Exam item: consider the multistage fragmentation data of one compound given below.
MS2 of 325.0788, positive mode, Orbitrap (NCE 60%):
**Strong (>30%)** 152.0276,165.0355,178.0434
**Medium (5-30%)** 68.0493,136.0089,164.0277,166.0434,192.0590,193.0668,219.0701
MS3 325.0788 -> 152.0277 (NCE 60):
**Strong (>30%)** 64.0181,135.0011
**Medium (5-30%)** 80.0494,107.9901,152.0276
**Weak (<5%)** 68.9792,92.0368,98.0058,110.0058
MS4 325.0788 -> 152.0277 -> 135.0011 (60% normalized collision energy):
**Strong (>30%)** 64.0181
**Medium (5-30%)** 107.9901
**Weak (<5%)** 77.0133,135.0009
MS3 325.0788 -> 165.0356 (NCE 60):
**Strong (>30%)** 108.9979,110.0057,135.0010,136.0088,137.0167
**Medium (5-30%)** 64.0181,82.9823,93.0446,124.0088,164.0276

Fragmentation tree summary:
C13H17N4O2S2+ -(C7H11NO2S)-> C6H6N3S+ -(H3N)-> C6H3N2S+
C13H17N4O2S2+ -(C6H10NO2S)-> C7H7N3S+
ADDUCT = [M+H]+
FORMULA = C13H16N4O2S2
SMILES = O=S(=O)(C1CC1)N1CCN(c2ncnc3sccc23)CC1
